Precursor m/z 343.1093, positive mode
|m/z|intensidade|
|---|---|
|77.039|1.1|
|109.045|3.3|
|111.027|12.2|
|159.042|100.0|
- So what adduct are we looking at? [M+H]+
- what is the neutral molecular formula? C16H17F3N2OS
- Major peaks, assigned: 159.042 C8H6F3+; 111.027 C6H7S+; 109.045 C7H6F+
- Which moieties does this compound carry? urea; benzene ring; thiophene; trifluoromethyl
- Structural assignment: CN(Cc1ccc(C(F)(F)F)cc1)C(=O)NCCc1cccs1
- Instrument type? Bruker timsTOF Pro 2
- CE: 40 eV
- Collision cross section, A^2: 173.1
